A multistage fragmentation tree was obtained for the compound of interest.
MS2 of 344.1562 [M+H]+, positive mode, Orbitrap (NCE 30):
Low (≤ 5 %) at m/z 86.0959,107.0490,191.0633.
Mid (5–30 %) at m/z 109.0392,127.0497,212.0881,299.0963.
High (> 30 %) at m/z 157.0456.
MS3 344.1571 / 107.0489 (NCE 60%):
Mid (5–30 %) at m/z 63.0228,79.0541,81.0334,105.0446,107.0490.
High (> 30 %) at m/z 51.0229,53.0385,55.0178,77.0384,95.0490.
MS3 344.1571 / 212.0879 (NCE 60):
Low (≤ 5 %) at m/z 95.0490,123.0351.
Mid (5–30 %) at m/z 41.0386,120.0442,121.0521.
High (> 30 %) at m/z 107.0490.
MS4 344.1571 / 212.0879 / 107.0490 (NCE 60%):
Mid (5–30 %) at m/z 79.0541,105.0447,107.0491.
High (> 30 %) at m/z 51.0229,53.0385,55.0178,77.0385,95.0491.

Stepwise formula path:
C19H20F2N3O+, minus C12H13F2N3 gives C7H7O+
C19H20F2N3O+, minus C8H8N2 gives C11H12F2NO+, minus C4H5F2N gives C7H7O+
Q: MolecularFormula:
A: C19H19F2N3O
Q: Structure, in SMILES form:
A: Cc1nc2ccccc2n1C1CN(Cc2ccc(OC(F)F)cc2)C1
